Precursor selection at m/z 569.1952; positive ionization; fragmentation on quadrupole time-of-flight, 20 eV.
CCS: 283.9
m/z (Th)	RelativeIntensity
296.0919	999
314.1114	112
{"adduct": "[2M+Na]+", "formula": "C12H19NO4S", "rdbe": "4"}
